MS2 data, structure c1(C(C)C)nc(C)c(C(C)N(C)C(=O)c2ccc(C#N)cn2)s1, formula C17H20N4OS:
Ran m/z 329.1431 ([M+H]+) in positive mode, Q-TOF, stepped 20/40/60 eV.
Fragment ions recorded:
329.1435 100
103.0296 43
142.0693 41
168.0849 33
127.0457 31
126.0379 21
131.0245 11
188.0825 6
154.0689 5
100.0221 4
135.1048 4
144.0614 4
160.0881 4
153.0610 3
272.0861 3
170.0823 2
76.0184 2
152.0540 2
Collision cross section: 184.9
